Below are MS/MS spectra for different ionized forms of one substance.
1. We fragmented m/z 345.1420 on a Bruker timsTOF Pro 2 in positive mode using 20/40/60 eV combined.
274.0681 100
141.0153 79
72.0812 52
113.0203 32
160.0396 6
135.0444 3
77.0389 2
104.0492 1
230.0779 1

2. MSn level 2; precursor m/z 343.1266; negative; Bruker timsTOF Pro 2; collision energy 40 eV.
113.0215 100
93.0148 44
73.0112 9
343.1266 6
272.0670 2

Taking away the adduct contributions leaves 344.1347 from 345.1420 as [M+H]+, 344.1339 from 343.1266 as [M-H]-.
{"formula": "C19H18F2N2O2", "fragments": "from the [M-H]- precursor, 113.0215 C6H3F2-, 93.0148 C6H2F-", "name": "3,5-difluoro-N-[3-methyl-2-(pyrrolidine-1-carbonyl)phenyl]benzamide", "smiles": "Cc1cccc(NC(=O)c2cc(F)cc(F)c2)c1C(=O)N1CCCC1"}
